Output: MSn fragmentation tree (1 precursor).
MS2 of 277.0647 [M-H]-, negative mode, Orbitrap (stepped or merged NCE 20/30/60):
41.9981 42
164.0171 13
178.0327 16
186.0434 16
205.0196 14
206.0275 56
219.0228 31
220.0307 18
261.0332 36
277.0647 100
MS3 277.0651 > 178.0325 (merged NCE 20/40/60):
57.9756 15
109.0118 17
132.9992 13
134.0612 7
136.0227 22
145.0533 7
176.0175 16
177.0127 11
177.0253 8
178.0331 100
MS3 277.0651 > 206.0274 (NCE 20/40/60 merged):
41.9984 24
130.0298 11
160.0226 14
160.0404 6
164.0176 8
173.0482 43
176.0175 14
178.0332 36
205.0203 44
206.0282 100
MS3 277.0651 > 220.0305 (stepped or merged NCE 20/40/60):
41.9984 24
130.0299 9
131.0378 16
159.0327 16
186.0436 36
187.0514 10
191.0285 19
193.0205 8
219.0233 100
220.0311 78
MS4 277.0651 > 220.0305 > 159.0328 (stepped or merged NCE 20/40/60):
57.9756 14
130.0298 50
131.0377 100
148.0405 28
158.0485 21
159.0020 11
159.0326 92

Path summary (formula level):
C13H13N2O3S- -(C4H5NO2)-> C9H8NOS-
C13H13N2O3S- -(C3H5NO)-> C10H8NO2S-
C13H13N2O3S- -(C3H5O)-> C10H8N2O2S- -(CH3NS)-> C9H5NO2-
{"formula": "C13H14N2O3S", "smiles": "CC1(O)CN(C(=O)c2ccc3c(c2)NC(=O)CS3)C1"}
